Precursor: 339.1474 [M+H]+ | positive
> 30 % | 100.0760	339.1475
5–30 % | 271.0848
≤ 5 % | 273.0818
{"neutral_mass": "338.1397", "formula": "C17H23ClN2O3", "fragments": "271.0848 C12H16ClN2O3+; 100.0760 C5H10NO+", "diagnostic_ions": "100.0760 = methylene-morpholinium", "rdbe": "7", "smiles": "C1COCCN1CC(=O)Nc1cc(Cl)ccc1OCC1CCC1", "instrument": "Bruker timsTOF Pro 2", "collision_energy": "20 eV", "ccs": "184.9"}
